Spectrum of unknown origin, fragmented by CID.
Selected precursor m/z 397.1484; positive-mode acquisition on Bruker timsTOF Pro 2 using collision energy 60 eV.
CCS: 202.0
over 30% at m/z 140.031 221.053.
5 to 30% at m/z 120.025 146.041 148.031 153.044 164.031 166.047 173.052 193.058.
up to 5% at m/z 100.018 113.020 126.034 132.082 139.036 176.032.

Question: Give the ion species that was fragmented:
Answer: [M+H]+
Question: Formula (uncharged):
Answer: C21H18F2N4O2
Question: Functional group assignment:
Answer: amide, lactam, benzene ring, pyrazole, aryl fluoride
Question: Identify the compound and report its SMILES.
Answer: c1(C)cn(-c2c(F)cccc2F)nc1C(=O)Nc1ccc2c(c1)C(=O)N(C)CC2
